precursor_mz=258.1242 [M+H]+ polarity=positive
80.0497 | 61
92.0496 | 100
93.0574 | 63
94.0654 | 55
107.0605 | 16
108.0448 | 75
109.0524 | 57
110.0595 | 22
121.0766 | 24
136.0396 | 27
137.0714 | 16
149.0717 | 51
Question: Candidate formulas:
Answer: C14H15N3O2 (+1.9 ppm), C11H16FN3O3 (-2.5 ppm), C12H20NO3P (-4.5 ppm), C8H17F2N3O4 (-7.0 ppm); 17 CHNOPSFCl formulas within 10 ppm
Question: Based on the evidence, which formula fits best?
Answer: C14H15N3O2
Question: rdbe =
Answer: 9
Question: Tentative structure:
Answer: CN(Cc1cccnc1)C(=O)c1ccn(C)c(=O)c1
Question: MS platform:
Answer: Bruker timsTOF Pro 2
Question: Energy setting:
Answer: 40 eV
Question: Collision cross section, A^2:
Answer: 166.8
